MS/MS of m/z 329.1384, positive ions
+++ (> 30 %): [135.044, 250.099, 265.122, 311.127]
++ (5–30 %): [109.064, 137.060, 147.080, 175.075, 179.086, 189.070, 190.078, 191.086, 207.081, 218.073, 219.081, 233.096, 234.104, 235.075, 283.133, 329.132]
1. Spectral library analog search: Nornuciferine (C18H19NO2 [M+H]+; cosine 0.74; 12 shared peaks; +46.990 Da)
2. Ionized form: [M+H]+
3. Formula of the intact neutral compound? C19H20O5
4. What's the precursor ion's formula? C19H21O5+
5. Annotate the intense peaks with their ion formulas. 265.122 C18H17O2+; 250.099 C17H14O2+; 135.044 C8H7O2+
6. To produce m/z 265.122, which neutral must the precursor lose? CH4O3
7. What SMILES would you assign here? COc1ccc(C(=O)C(CCC(=O)O)c2ccc(OC)cc2)cc1
8. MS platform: Orbitrap ID-X, MSn scans merged into one pseudo-MS2
9. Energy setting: merged NCE 15/20/40/60
